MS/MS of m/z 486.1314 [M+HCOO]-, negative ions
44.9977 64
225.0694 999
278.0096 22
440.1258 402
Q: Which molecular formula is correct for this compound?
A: C20H22F3N3O3S
Q: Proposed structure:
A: O=C(NCCS(=O)(=O)N1CCN(c2ccccc2)CC1)c1ccccc1C(F)(F)F
Q: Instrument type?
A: Orbitrap ID-X
Q: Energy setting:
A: NCE 20%
